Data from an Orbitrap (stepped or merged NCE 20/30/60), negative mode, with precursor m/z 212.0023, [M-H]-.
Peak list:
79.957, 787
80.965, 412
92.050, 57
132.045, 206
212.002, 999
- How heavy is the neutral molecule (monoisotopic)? 213.0096
- Which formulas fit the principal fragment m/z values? 132.045 C8H6NO-, 80.965 HO3S-, 79.957 O3S-
- Which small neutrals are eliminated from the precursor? O3S (sulfur trioxide) to 132.045
- What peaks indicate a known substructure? 79.957 = SO3 radical anion
- Molecular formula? C8H7NO4S
- Class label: Organic sulfuric acids and derivatives
- List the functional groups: sulfate ester, benzene ring, indole
- Assigned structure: O=S(=O)(O)Oc1c[nH]c2ccccc12
- What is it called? Indoxyl sulfate
- It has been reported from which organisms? Persicaria tinctoria, Isatis tinctoria, Calanthe triplicata, among others
